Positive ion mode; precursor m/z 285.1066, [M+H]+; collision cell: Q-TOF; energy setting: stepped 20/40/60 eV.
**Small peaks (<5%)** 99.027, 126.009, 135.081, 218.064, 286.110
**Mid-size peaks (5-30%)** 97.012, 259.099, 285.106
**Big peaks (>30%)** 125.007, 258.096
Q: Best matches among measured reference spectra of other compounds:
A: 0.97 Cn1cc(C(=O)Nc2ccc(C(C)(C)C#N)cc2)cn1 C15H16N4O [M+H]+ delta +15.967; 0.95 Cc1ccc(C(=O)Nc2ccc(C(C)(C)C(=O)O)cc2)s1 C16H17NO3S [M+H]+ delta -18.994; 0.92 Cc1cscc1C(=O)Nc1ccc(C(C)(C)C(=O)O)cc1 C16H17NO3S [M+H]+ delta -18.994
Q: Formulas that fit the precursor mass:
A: C11H19F2O4P (+1.5 ppm), C16H16N2OS (+3.5 ppm), C8H13ClN10 (-7.0 ppm); 31 CHNOPSFCl formulas within 10 ppm
Q: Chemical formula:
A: C16H16N2OS
Q: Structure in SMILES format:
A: Cc1ccsc1C(=O)Nc1ccc(C(C)(C)C#N)cc1
